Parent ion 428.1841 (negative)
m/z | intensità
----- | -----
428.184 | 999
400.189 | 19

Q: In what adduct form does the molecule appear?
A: [M-H]-
Q: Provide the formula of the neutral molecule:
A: C23H23N7O2
Q: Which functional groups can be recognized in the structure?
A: tertiary amine, aniline nitrogen, benzene ring, piperazine, pyrazole, pyrimidine
Q: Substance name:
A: N-(2H-1,3-benzodioxol-5-yl)-6-(4-methylpiperazin-1-yl)-1-phenyl-1H-pyrazolo[3,4-d]pyrimidin-4-amine
Q: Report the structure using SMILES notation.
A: c1cc(Nc2nc(N3CCN(C)CC3)nc3c2cnn3-c2ccccc2)cc2c1OCO2
Q: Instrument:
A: Orbitrap ID-X
Q: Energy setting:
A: NCE 20
